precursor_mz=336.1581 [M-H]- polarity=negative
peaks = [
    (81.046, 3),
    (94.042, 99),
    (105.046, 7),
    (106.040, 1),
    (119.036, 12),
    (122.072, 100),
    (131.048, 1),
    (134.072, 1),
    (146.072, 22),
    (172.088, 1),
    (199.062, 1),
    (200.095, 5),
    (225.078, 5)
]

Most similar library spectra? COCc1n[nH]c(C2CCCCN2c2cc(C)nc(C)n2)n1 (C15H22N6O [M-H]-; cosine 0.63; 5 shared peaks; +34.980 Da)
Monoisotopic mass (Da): 337.1651
Formula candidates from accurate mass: C17H19N7O (+0.8 ppm), C13H24FN3O6 (+1.4 ppm), C17H27N3S2 (+2.2 ppm), C15H29FNO2PS (+3.9 ppm), C14H25F2N3O2S (+5.4 ppm); 38 CHNOPSFCl formulas within 10 ppm
Which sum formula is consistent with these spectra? C17H19N7O
Suggested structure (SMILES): Cc1cc(C)nc(-n2cc(C(=O)Nc3ccnnc3)c(C(C)C)n2)n1
MS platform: Bruker timsTOF Pro 2
Which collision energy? 60 eV
CCS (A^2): 192.3
